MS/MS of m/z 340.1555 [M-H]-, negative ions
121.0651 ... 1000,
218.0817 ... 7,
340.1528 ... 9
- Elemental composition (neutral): C20H23NO4
- Annotated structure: COC(=O)c1cccc(NC(=O)CCCOc2ccc(C)cc2C)c1
- Instrument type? Orbitrap ID-X
- Collision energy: 15% (normalized)
